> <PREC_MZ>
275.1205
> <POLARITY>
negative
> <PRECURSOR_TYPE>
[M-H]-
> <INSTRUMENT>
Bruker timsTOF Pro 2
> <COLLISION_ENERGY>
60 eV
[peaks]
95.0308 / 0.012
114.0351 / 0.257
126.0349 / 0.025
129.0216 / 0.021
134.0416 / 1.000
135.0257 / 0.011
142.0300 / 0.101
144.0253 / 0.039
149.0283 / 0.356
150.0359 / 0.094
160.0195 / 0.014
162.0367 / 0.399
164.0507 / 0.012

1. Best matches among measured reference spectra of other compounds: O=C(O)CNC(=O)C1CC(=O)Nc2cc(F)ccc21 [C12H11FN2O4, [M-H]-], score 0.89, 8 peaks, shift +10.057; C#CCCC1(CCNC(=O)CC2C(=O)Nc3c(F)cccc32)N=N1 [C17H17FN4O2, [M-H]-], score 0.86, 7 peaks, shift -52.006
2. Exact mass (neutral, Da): 276.1274
3. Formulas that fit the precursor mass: C8H17FN8S (-1.1 ppm), C15H17FN2O2 (+1.3 ppm), C15H20N2OS (-6.7 ppm); 18 CHNOPSFCl formulas within 10 ppm
4. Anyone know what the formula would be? C15H17FN2O2
5. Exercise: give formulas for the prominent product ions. 162.0367 C9H5FNO-, 150.0359 C8H5FNO-, 149.0283 C8H4FNO-, 144.0253 C9H3FN-, 142.0300 C9H4NO-, 134.0416 C8H5FN-, 114.0351 C8H4N-
6. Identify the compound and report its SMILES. CC1(C)CC1NC(=O)CN1C(=O)Cc2cc(F)ccc21
7. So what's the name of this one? N-[(1S)-2,2-dimethylcyclopropyl]-2-(5-fluoro-2-oxo-2,3-dihydro-1H-indol-1-yl)acetamide
